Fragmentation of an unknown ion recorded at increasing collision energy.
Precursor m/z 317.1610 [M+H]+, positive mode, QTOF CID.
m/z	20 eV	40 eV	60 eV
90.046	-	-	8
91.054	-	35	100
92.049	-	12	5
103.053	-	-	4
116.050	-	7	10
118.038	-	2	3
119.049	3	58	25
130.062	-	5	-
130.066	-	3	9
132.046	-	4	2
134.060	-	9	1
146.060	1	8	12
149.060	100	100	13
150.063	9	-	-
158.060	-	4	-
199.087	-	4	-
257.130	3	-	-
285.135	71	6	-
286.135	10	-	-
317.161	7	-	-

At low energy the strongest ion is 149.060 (C9H9O2+), but at high energy 91.054 (C7H7+) outgrows it.
1. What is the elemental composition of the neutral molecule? C16H20N4O3
2. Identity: 4-[(3S,4S)-4-methoxy-1-[2-(methoxymethyl)benzoyl]pyrrolidin-3-yl]-1H-1,2,3-triazole
3. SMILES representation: COCc1ccccc1C(=O)N1CC(OC)C(c2c[nH]nn2)C1
